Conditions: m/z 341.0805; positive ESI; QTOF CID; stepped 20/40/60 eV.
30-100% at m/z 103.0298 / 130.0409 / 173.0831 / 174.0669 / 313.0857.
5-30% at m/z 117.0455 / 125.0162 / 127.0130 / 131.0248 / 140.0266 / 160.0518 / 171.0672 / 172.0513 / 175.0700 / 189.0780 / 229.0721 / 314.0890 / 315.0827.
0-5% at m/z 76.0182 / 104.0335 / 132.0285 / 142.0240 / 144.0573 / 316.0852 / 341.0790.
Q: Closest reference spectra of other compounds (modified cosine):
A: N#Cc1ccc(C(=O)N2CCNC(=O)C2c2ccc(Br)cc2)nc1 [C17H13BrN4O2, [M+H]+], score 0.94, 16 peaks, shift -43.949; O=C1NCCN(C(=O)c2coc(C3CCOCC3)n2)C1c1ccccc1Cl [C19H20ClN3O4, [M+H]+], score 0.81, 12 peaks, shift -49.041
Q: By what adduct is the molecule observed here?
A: [M+H]+
Q: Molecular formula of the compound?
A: C17H13ClN4O2
Q: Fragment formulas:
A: 313.0857 C16H14ClN4O+, 174.0669 C9H8N3O+, 103.0298 C6H3N2+
Q: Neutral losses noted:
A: CO (carbon monoxide) to 313.0857
Q: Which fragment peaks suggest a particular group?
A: 125.0162 = chlorobenzyl
Q: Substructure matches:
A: amide; lactam; nitrile; benzene ring; pyridine; piperazine; aryl chloride
Q: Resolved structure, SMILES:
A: c1(C#N)ccc(C(=O)N2CCNC(=O)C2c2ccccc2Cl)nc1
